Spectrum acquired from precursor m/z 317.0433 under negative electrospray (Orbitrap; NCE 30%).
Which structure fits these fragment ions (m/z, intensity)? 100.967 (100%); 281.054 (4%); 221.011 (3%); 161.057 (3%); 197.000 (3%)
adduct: [M-H]-
formula: C10H9F3N6OS
fragments: 221.011 C6H4F3N4S-; 100.967 CF3S-
rdbe: 8
smiles: CC(SC(F)(F)F)C(=O)Nc1ncnn1-c1ncccn1
